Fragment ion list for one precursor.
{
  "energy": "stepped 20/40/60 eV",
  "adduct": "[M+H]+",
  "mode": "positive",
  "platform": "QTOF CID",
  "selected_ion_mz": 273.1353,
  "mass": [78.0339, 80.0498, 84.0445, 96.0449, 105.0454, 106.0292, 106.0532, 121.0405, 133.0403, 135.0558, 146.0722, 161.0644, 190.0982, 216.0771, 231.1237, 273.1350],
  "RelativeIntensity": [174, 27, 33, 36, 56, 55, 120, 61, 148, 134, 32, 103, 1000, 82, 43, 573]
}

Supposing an [M+H]+ ion, M works out to 273.1353 - 1.0073 = 272.1280 Da.
Formula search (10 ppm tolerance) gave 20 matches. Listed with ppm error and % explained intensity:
C11H17FN4O3 -1.6 ppm, 33%
C14H16N4O2 +2.6 ppm, 95%
C9H17ClN8 +5.7 ppm, 90%
C9H16F4N4O +7.3 ppm, 55%
C11H20N4O2S -9.8 ppm, 38%
Since C14H16N4O2 explains more fragment intensity than any rival, it was chosen (+2.6 ppm, RDBE 9).
Working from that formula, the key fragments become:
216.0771 C11H10N3O2+, loss of C3H7N
190.0982 C10H12N3O+, loss of C4H5NO
135.0558 C7H7N2O+, loss of C7H10N2O
133.0403 C7H5N2O+, loss of C7H12N2O
121.0405 C6H5N2O+, loss of C8H12N2O
106.0532 C6H6N2+, loss of C8H11N2O2
78.0339 C5H4N+, loss of C9H13N3O2
Which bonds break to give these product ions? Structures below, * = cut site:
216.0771 *C(=O)c1ccc(NCc2cc(C)on2)nc1
190.0982 *CNc1ccc(C(=O)NCC=C)cn1
106.0532 *CNc1ccc(*)cn1
78.0339 *c1ccc(*)nc1
The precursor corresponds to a C14H16N4O2 species with structure C=CCNC(=O)c1ccc(NCc2cc(C)on2)nc1.
